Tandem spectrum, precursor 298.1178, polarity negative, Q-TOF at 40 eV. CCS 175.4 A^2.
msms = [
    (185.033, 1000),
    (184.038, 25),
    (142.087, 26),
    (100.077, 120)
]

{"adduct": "[M-H]-", "formula": "C14H16F3N3O", "precursor_ion": "C14H15F3N3O-", "smiles": "CC(C)NC(=O)CCNc1ccc(C#N)c(C(F)(F)F)c1", "name": "3-{[4-cyano-3-(trifluoromethyl)phenyl]amino}-N-(propan-2-yl)propanamide"}
